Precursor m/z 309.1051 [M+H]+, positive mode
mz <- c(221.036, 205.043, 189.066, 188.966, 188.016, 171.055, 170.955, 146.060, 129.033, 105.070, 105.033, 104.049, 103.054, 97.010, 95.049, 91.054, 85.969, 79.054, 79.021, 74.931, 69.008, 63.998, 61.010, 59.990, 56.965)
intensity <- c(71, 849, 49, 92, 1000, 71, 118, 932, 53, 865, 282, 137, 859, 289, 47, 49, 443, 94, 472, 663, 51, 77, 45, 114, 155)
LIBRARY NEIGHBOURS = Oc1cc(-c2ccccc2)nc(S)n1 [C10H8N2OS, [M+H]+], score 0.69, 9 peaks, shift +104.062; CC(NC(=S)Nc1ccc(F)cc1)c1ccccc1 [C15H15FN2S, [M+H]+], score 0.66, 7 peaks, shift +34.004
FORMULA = C18H16N2OS
FRAGMENTS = 188.016 C10H6NOS+; 105.070 C8H9+; 103.054 C8H7+
DIAGNOSTIC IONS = 91.054 = benzyl/tropylium
SMILES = CC(Sc1nc(=O)cc(-c2ccccc2)[nH]1)c1ccccc1
INSTRUMENT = Orbitrap ID-X
COLLISION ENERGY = NCE 60
